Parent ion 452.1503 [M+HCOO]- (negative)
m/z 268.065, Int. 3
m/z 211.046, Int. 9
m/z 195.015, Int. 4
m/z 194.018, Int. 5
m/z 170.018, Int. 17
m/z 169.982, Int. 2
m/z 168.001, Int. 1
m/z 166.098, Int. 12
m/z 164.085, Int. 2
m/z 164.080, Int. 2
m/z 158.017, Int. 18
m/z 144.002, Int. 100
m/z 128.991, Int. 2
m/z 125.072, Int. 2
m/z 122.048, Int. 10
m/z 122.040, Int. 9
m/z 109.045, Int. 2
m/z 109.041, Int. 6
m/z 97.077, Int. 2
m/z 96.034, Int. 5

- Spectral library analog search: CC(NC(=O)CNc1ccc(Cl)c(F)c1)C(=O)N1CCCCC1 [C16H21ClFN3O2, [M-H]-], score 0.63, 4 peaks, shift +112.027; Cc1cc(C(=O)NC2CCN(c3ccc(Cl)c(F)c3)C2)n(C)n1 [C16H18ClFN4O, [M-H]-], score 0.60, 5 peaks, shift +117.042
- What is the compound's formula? C19H23ClFN5O2
- Give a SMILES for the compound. N1(c2ccc(Cl)c(F)c2)CCC(NC(=O)N2CCC(c3nc(C)no3)CC2)C1
- Give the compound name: N-[1-(4-chloro-3-fluorophenyl)pyrrolidin-3-yl]-4-(3-methyl-1,2,4-oxadiazol-5-yl)piperidine-1-carboxamide
- Which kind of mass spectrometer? Bruker timsTOF Pro 2
- Collision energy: 60 eV
- CCS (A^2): 215.4
